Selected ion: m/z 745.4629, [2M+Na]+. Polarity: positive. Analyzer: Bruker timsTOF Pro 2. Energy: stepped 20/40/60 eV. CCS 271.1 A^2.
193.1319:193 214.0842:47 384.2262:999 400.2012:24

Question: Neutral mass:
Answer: 361.2365
Question: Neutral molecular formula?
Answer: C20H31N3O3
Question: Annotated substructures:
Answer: methoxy; tertiary amine; urea; benzene ring; morpholine; pyrrolidine
Question: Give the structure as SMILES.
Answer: c1cc(C)cc(CCNC(=O)N2CCCC2CN2CCOCC2)c1OC
